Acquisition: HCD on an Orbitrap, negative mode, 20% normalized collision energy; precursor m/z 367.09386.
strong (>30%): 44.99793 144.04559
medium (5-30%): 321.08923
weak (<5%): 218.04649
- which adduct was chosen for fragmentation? [M+HCOO]-
- State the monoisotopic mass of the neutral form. 322.0954
- Fragmentation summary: 321.08923 C18H13N2O4-; 144.04559 C9H6NO-; 44.99793 CHO2-
- What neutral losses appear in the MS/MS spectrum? CH2O2 (formic acid from the adduct) to 321.08923
- Molecular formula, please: C18H14N2O4
- What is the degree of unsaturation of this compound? 13
- What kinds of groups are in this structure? amide, benzene ring
- Best-matching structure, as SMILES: n1oc(-c2ccccc2)cc1CNC(=O)c1ccc2c(c1)OCO2
